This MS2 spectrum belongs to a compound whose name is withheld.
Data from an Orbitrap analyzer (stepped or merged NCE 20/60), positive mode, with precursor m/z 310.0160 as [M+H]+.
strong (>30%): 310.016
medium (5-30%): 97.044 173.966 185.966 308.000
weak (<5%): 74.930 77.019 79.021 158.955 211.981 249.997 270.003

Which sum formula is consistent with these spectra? C10H11BrF3N3. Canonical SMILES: FC(F)(F)C1CCN(c2ncc(Br)cn2)CC1.
